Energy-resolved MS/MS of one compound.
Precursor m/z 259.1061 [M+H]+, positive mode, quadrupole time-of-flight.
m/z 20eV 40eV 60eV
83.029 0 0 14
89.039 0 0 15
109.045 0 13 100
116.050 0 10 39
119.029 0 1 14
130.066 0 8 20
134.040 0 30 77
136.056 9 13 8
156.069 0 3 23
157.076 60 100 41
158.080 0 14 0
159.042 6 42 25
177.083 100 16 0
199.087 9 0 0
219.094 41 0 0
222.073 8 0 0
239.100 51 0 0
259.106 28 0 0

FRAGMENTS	239.100 C12H13F2N2O+, 219.094 C12H12FN2O+, 159.042 C8H6F3+, 157.076 C10H9N2+, 156.069 C10H8N2+, 136.056 C8H7FN+, 134.040 C8H5FN+, 130.066 C9H8N+
FORMULA	C12H13F3N2O
SMILES	NC1CC(=O)N(Cc2ccccc2C(F)(F)F)C1
